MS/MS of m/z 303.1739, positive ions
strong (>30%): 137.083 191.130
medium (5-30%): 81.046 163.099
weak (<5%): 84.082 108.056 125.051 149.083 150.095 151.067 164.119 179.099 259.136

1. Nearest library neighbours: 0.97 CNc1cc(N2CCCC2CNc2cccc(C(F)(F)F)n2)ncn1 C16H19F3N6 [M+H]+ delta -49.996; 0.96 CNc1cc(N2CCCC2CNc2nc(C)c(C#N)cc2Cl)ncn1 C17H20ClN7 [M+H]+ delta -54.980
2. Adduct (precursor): [M+H]+
3. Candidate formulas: C15H19FN6 (+3.6 ppm), C19H23FO2 (-5.2 ppm), C11H25ClF2N4O (-6.2 ppm), C16H24F2O3 (-9.0 ppm); 20 CHNOPSFCl formulas within 10 ppm
4. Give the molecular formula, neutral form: C15H19FN6
5. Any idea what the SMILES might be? n1cc(F)ccc1NCC1CCCN1c1cc(NC)ncn1
6. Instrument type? Bruker timsTOF Pro 2
7. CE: 40 eV
